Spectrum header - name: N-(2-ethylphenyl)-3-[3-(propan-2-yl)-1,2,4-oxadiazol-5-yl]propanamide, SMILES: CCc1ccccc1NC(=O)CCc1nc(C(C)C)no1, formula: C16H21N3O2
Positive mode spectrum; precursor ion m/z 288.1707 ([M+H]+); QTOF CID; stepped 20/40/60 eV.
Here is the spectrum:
77.0388/8 [C6H5+], 105.0705/7 [C8H9+], 120.0812/7 [C8H10N+], 122.0970/12 [C8H12N+], 125.0352/100 [C5H5N2O2+], 130.0657/9 [C9H8N+], 143.0732/6 [C10H9N+], 158.0969/6 [C11H12N+], 167.0821/32 [C8H11N2O2+], 204.1025/15, 270.1608/10 [C16H20N3O+], 288.1712/14 [C16H22N3O2+]
